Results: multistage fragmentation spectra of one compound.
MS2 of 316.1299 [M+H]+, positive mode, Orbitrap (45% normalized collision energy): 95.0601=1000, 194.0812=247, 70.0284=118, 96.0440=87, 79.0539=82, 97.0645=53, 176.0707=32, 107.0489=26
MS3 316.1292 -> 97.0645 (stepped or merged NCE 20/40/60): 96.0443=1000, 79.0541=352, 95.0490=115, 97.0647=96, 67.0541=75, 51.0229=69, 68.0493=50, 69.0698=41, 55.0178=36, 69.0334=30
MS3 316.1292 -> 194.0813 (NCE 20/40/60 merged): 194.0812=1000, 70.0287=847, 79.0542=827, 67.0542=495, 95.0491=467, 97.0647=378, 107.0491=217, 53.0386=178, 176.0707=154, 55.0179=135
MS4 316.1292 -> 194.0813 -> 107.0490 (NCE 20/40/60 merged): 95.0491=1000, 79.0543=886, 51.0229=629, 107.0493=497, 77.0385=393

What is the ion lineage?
C16H18N3O4+ -(C10H9N3O3)-> C6H9O+
C16H18N3O4+ -(C6H6N2O)-> C10H12NO3+ -(C3H5NO2)-> C7H7O+
1. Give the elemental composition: C16H17N3O4
2. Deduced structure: C(C)(C(=O)Nc1ccncc1)N1C(=O)C2C3CCC(O3)C2C1=O
